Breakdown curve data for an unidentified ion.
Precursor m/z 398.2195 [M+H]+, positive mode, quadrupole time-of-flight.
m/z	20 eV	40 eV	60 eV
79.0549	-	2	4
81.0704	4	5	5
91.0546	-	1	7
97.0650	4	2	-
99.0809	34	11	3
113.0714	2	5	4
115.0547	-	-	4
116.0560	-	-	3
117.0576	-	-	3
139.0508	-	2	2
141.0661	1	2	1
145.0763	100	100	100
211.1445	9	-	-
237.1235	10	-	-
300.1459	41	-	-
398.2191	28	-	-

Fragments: 300.1459 C15H18N5O2+; 145.0763 C9H9N2+; 99.0809 C6H11O+
Formula: C21H27N5O3
Smiles: Cc1nn(C)c(OCC2CCCCO2)c1C(=O)NCc1ccc2cnn(C)c2c1
